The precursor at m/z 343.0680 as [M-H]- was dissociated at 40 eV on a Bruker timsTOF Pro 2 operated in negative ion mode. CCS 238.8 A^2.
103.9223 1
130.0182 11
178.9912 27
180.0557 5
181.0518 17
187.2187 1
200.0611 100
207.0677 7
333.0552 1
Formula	C13H14F2N4O3S
Smiles	S(=O)(=O)(c1cccc(F)c1F)N1CC(OC)CC1c1ncn[nH]1
